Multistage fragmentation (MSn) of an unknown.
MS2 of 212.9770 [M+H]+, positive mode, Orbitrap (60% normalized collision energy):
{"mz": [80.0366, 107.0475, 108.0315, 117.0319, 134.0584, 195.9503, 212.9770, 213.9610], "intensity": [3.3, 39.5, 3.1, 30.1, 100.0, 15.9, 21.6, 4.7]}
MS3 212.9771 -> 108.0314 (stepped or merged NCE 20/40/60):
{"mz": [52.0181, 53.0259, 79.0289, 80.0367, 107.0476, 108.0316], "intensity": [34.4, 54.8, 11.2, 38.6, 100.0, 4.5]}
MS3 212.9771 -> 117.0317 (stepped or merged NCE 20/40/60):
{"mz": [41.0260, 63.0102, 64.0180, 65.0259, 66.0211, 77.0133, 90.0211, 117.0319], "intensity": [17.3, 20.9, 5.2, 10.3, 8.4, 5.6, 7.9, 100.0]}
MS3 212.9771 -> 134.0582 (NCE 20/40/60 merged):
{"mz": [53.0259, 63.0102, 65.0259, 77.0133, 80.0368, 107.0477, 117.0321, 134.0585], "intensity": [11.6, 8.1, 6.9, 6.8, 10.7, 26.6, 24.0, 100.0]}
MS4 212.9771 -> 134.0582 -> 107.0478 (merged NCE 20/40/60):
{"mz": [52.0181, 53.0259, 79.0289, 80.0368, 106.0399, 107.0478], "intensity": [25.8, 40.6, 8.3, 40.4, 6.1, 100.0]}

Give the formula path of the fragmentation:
C6H6BrN4+ -(BrH3N)-> C6H3N3+
C6H6BrN4+ -(Br)-> C6H6N4+ -(CHN)-> C5H5N3+
Q: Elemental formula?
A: C6H5BrN4
Q: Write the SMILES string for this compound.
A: Nc1[nH]cnc2ncc(Br)c1-2
